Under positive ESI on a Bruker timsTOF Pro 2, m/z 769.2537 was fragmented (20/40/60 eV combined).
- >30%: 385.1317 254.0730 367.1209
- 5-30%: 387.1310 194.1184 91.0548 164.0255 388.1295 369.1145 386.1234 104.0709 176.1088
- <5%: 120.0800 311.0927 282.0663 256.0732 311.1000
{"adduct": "[2M+H]+", "formula": "C21H21ClN2O3", "fragments": "385.1317 C21H22ClN2O3+, 367.1209 C21H20ClN2O2+, 194.1184 C11H16NO2+", "diagnostic_ions": "91.0548 = benzyl/tropylium", "smiles": "c12cc(Cl)ccc1c(CC(=O)N(Cc1ccccc1)CC(C)C(=O)O)c[nH]2"}
